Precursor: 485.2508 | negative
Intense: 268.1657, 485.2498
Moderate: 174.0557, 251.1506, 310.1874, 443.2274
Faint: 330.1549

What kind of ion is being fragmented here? [M-H]-
Proposed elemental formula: C24H34N6O5
Fragmentation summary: 310.1874 C14H24N5O3-; 268.1657 C13H22N3O3-; 251.1506 C12H19N4O2-; 174.0557 C10H8NO2-
Substructure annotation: amide; guanidine; benzene ring
What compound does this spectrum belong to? Ac-Leu-Arg-AMC
Proposed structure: CC(=O)NC(CC(C)C)C(=O)NC(CCCN=C(N)N)C(=O)Nc1ccc2c(C)cc(=O)oc2c1
Which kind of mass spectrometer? Orbitrap ID-X
Energy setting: NCE 20
